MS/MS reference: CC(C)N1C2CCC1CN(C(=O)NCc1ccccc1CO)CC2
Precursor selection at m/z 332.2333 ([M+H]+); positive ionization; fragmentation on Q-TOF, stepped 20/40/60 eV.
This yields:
strong (>30%): 332.2339 [C19H30N3O2+] 153.1032 [C8H13N2O+]
medium (5-30%): 195.1497 [C11H19N2O+] 97.0404 [C4H5N2O+] 314.2224 [C19H28N3O+] 169.1708 [C10H21N2+] 110.0970 [C7H12N+] 93.0705 [C7H9+] 120.0815 [C8H10N+] 126.1286 [C8H16N+] 91.0548 [C7H7+]
weak (<5%): 81.0703 [C6H9+] 146.0607 [C9H8NO+] 82.0656 [C5H8N+] 77.0390 [C6H5+] 84.0811 [C5H10N+] 79.0545 [C6H7+] 98.0972 [C6H12N+]
CCS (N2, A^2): 174.7
